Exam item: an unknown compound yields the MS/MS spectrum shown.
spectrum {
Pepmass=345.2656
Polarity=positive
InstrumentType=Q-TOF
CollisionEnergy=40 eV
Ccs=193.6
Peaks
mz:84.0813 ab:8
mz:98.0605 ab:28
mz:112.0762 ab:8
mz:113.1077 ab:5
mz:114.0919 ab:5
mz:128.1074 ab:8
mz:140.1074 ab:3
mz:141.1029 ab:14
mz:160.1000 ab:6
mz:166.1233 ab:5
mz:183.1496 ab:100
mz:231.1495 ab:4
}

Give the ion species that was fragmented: [M+H]+. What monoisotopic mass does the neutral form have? 344.2576. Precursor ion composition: C20H33N4O+. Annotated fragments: 183.1496 C10H19N2O+; 141.1029 C7H13N2O+; 128.1074 C7H14NO+; 98.0605 C5H8NO+; 84.0813 C5H10N+. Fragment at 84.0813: C5H10N+. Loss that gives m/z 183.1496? C10H14N2. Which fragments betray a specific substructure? 84.0813 = tetrahydropyridinium (piperidine type). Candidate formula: C20H32N4O. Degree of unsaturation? 7. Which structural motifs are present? amide; primary amine; tertiary amine; aniline nitrogen; benzene ring; piperidine; piperazine. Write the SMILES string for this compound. CC1CC(N)CCN1C(=O)CCCN1CCN(c2ccccc2)CC1.
